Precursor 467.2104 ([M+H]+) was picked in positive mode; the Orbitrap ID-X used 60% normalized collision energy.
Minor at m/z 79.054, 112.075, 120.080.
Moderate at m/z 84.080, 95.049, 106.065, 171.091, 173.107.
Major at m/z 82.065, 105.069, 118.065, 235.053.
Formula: C25H30N4O3S
Smiles: Cc1nn(-c2ccccc2)c(C)c1S(=O)(=O)N1CCC(C(=O)NCCc2ccccc2)CC1
